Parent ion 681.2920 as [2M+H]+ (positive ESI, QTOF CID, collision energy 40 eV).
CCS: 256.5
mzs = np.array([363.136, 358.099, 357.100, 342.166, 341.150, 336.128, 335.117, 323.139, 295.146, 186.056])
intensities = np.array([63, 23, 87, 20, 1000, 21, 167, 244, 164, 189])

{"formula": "C19H20N2O4", "fragments": "341.150 C19H21N2O4+, 323.139 C19H19N2O3+, 186.056 C11H8NO2+", "rdbe": "11", "smiles": "Cc1c(C(=O)N2CC3CCCC3(C(=O)O)C2)c(O)nc2ccccc12"}
